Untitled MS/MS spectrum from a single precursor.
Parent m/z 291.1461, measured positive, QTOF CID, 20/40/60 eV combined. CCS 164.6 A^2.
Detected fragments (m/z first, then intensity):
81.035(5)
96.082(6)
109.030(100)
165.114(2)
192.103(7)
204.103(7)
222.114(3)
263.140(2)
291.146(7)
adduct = [M+H]+
precursor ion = C14H19N4O3+
fragments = 204.103 C12H14NO2+; 192.103 C11H14NO2+; 109.030 C6H5O2+; 96.082 C6H10N+; 81.035 C5H5O+
formula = C14H18N4O3
groups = amide, alcohol, piperidine, furan
smiles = Cc1cc(C(=O)N2CCCC(O)(Cn3ccnn3)C2)co1
name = 1-(5-methylfuran-3-carbonyl)-3-[(1H-1,2,3-triazol-1-yl)methyl]piperidin-3-ol
